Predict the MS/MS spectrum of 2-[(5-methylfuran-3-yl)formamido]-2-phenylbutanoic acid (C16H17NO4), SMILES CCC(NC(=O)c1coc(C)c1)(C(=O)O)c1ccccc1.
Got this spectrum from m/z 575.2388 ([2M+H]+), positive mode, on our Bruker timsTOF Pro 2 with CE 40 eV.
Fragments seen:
126.0560 100
134.0962 35
135.0808 54
163.0785 44
233.0808 12
288.1250 42
